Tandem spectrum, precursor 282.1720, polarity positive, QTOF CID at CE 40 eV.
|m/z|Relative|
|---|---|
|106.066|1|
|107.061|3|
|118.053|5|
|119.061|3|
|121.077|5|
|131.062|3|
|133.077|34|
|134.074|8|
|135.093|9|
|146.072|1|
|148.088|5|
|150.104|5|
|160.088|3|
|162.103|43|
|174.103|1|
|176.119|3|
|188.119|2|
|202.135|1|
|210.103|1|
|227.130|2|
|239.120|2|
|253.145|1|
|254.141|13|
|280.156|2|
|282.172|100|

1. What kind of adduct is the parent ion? [M+H]+
2. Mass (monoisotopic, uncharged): 281.1640
3. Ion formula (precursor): C16H20N5+
4. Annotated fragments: 254.141 C14H16N5+, 162.103 C9H12N3+, 135.093 C8H11N2+, 134.074 C7H8N3+, 133.077 C8H9N2+
5. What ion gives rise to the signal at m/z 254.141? C14H16N5+
6. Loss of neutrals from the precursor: C2H4 (ethylene) to 254.141
7. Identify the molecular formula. C16H19N5
8. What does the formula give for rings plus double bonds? 10
9. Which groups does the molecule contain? aniline nitrogen, pyrrolidine, pyrimidine
10. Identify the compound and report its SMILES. c1cnc(C2CCN(c3ncnc4c3CCCC4)C2)cn1
11. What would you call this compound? 4-[3-(pyrazin-2-yl)pyrrolidin-1-yl]-5,6,7,8-tetrahydroquinazoline
